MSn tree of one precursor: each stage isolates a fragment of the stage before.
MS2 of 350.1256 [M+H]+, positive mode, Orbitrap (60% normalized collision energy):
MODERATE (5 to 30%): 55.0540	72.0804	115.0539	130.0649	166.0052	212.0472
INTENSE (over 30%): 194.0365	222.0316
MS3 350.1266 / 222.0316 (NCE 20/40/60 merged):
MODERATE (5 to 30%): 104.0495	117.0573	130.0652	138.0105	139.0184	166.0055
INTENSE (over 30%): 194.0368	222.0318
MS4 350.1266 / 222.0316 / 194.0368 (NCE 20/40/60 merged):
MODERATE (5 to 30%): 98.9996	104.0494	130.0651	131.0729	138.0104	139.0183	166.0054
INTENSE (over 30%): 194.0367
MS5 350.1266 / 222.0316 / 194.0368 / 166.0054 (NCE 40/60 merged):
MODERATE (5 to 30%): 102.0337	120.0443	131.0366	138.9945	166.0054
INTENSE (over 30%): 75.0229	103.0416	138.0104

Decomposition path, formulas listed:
C17H21ClN3O3+, minus C6H12N2O gives C11H9ClNO2+, minus CO gives C10H9ClNO+, minus C2H4 gives C8H5ClNO+
Formula	C17H20ClN3O3
Smiles	CC1(C)CNC(=O)CN1C(=O)c1cc(N2CCCC2=O)ccc1Cl
